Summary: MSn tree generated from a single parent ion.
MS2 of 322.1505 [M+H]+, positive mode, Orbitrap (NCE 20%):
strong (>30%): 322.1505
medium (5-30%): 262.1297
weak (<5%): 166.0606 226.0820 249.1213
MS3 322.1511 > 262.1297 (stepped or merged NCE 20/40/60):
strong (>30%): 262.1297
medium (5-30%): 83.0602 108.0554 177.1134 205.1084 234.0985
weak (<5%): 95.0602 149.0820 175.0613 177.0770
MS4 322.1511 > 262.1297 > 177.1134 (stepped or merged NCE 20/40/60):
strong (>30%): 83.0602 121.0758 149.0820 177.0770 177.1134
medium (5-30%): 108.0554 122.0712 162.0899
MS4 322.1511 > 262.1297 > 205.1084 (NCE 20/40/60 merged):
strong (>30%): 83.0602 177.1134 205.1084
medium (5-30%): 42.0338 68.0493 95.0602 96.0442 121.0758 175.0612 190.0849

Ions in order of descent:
C14H20N5O4+ -(C2H4O2)-> C12H16N5O2+
1. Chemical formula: C14H19N5O4
2. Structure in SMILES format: COC(=O)Cn1c(N2CCCC2)nc2c1c(=O)n(C)c(=O)n2C
